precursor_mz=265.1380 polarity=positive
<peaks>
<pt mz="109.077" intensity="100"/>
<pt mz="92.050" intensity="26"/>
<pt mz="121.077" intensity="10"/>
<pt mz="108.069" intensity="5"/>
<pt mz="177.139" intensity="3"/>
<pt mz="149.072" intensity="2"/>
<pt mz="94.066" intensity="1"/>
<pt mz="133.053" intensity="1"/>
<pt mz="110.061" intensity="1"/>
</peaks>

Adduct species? [M+H]+
Candidate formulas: C11H18F6 (-2.1 ppm), C14H20N2OS (+4.1 ppm), C11H18F2N2O3 (+8.2 ppm), C16H21ClO (+10.0 ppm), C7H17FN8S (+10.0 ppm); 16 CHNOPSFCl formulas within 10 ppm
What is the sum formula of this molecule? C14H20N2OS
Product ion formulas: 121.077 C7H9N2+, 109.077 C6H9N2+, 92.050 C6H6N+
Sum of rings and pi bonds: 6
Which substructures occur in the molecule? amide, aniline nitrogen, thioether, benzene ring
Enter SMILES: CSCC(=O)Nc1cccc(NC2CCCC2)c1
Instrument: Bruker timsTOF Pro 2
Which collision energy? 40 eV
CCS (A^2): 169.3
